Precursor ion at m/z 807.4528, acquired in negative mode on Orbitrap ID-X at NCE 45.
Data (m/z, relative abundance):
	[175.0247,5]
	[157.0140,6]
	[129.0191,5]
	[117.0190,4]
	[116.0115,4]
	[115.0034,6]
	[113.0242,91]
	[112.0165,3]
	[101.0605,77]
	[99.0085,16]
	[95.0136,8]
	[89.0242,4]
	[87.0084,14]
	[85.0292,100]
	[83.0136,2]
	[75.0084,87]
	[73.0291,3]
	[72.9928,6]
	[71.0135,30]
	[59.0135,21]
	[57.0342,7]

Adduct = [M-H]-
Neutral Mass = 808.4609
Precursor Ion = C43H67O14-
Fragments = 113.0242 C5H5O3-; 85.0292 C4H5O2-; 75.0084 C2H3O3-
Diagnostic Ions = 113.0242 = hexuronic-acid or hexose ring fragment; 59.0135 = acetate or sugar cross-ring ion
Formula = C43H68O14
Rdbe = 10
Class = Lipids and lipid-like molecules > Prenol lipids > Terpene glycosides
Np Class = Terpenoids / Triterpenoids / Oleanane triterpenoids
Groups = carboxylic acid; ester; alcohol; glycoside
Name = Gymnemic acid II
Smiles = CCC(C)C(=O)OC1C(O)C2(COC(C)=O)C(O)CC3(C)C(=CCC4C5(C)CCC(OC6OC(C(=O)O)C(O)C(O)C6O)C(C)(CO)C5CCC43C)C2CC1(C)C
